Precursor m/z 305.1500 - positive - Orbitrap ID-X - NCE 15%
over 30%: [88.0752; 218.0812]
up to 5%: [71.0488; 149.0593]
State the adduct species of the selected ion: [M+H]+. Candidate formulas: C8H22ClFN6O3 (+0.4 ppm), C16H20N2O4 (+1.4 ppm), C11H23F3N2O2S (-1.7 ppm); 16 CHNOPSFCl formulas within 5 ppm. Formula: C16H20N2O4. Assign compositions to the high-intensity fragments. 218.0812 C12H12NO3+; 88.0752 C4H10NO+. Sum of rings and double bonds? 8. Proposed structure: O=C(Nc1ccccc1C(=O)N1CCOCC1)C1CCCO1.
